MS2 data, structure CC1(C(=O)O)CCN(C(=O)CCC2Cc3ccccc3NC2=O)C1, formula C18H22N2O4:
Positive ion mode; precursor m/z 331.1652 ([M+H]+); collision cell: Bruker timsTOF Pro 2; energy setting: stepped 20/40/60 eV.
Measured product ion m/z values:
84.0821 (4, C5H10N+), 104.0504 (2, C7H6N+), 112.0770 (3, C6H10NO+), 118.0660 (4, C8H8N+), 128.0512 (10, C9H6N+), 130.0660 (5, C9H8N+), 130.0875 (17, C6H12NO2+), 132.0455 (49, C8H6NO+), 146.0611 (22, C9H8NO+), 146.0977 (8, C10H12N+), 158.0612 (12, C10H8NO+), 174.0922 (87, C11H12NO+), 202.0872 (100, C12H12NO2+), 331.1658 (37, C18H23N2O4+)
